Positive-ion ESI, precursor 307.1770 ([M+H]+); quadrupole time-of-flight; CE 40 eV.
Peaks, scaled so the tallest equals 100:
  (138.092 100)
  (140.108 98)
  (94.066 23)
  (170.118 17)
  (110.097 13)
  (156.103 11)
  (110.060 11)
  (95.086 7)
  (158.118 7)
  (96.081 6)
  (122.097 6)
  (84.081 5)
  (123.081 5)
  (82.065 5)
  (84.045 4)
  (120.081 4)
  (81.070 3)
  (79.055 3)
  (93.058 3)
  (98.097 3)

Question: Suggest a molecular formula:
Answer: C15H22N4O3
Question: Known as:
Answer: 3-{1-[2-(4-cyclopropyl-1H-1,2,3-triazol-1-yl)acetyl]piperidin-2-yl}propanoic acid
Question: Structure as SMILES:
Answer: O=C(O)CCC1CCCCN1C(=O)Cn1cc(C2CC2)nn1
